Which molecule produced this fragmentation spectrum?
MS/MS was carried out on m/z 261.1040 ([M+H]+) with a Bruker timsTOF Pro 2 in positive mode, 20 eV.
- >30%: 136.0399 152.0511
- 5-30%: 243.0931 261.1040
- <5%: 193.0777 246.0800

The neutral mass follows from [M+H]+ as 261.1040 - 1.0073 = 260.0967 Da.
22 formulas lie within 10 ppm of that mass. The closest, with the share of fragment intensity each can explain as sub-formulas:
C6H15ClF2N6O +1.3 ppm, 98%
C11H14F2N2O3 -2.0 ppm, 98%
C14H13FN2O2 +2.4 ppm, 100%
C6H17FN4O4S +4.9 ppm, 98%
C9H16N4O3S +9.3 ppm, 100%
Fragment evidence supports C14H13FN2O2 and C9H16N4O3S equally; accepted formula C14H13FN2O2 at +2.4 ppm with RDBE 9.
Main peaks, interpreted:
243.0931 C14H12FN2O+, loss of water (H2O)
152.0511 C8H7FNO+, loss of C6H7NO
136.0399 C7H6NO2+, loss of C7H8FN
Fragment-to-structure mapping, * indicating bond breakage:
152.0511 *C(=O)Nc1cc(F)ccc1C
136.0399 *C(=O)c1cc(C2CC2)on1
All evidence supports C14H13FN2O2 with the connectivity Cc1ccc(F)cc1NC(=O)c1cc(C2CC2)on1.
